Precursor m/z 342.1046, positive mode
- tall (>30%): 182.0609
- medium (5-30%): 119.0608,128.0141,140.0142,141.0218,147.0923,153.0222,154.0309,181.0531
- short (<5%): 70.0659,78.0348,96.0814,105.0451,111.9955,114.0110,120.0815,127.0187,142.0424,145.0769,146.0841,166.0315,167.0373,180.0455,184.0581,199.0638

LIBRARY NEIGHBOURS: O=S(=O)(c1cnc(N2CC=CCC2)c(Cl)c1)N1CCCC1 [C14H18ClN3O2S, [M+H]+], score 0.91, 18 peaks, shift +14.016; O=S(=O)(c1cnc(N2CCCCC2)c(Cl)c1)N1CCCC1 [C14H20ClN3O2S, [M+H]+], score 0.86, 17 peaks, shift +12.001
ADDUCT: [M+H]+
NEUTRAL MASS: 341.0965
CANDIDATE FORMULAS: C11H21FN3O4PS (-0.3 ppm), C15H20ClN3O2S (+2.5 ppm), C12H18ClF2N3O4 (+5.7 ppm), C17H18ClF2NO2 (-6.1 ppm), C13H19F3NO4P (-9.0 ppm); 80 CHNOPSFCl formulas within 10 ppm
FORMULA: C15H20ClN3O2S
PRECURSOR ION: C15H21ClN3O2S+
SMILES: CC1=CCN(c2ncc(S(=O)(=O)N3CCCC3)cc2Cl)CC1
INSTRUMENT: Bruker timsTOF Pro 2
COLLISION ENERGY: 60 eV
CCS: 181.1
